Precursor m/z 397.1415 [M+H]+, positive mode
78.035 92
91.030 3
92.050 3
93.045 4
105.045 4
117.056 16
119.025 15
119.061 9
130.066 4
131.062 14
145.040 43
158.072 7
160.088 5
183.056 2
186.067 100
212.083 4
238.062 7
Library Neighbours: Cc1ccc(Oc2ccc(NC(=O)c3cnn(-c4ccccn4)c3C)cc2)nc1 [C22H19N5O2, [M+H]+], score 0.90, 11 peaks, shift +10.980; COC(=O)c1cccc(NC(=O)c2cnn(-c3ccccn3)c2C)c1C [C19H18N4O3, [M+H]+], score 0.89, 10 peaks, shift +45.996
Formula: C22H16N6O2
Smiles: Cc1c(C(=O)Nc2ccc(Oc3cccc(C#N)c3)nc2)cnn1-c1ccccn1
Instrument: Bruker timsTOF Pro 2
Collision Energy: 60 eV
Ccs: 189.4
